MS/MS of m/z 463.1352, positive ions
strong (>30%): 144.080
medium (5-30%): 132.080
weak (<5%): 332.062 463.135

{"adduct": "[M+H]+", "candidate_formulas": "C14H22N8O8S (-0.4 ppm), C22H26N2O5S2 (-0.8 ppm), C23H14N10O2 (-4.8 ppm); 176 CHNOPSFCl formulas within 5 ppm", "formula": "C22H26N2O5S2", "fragments": "332.062 C13H18NO5S2+; 144.080 C10H10N+; 132.080 C9H10N+", "smiles": "c1cccc2c(CCNC3CS(=O)(=O)CC3S(=O)(=O)c3ccc(OC)c(C)c3)c[nH]c12", "instrument": "Orbitrap ID-X", "collision_energy": "NCE 20%"}
